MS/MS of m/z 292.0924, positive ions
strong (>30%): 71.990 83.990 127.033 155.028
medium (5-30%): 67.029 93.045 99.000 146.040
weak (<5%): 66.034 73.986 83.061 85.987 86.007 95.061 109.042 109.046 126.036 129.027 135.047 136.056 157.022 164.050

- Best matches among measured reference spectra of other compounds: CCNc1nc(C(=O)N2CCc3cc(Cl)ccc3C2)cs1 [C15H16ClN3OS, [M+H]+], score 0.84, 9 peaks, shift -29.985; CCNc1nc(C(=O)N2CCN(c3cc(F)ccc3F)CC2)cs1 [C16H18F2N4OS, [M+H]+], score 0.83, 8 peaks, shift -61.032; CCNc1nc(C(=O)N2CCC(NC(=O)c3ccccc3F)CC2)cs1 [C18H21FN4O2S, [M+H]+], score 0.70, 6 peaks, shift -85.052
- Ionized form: [M+H]+
- Which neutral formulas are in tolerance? C14H14FN3OS (+3.3 ppm), C16H12F3NO (-6.8 ppm), C9H14F5N3S (+7.8 ppm); 40 CHNOPSFCl formulas within 10 ppm
- Formula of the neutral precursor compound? C14H14FN3OS
- Ion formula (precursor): C14H15FN3OS+
- Peak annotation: 155.028 C6H7N2OS+, 127.033 C5H7N2S+, 83.990 C3H2NS+
- Structurally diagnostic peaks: 109.046 = fluorobenzyl
- What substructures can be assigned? amide; benzene ring; thiazole; aryl fluoride
- Molecular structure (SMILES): CCNc1nc(C(=O)N2CCc3c(F)cccc32)cs1
- Instrument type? Bruker timsTOF Pro 2
- Collision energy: 60 eV
- Collision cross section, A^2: 166.5
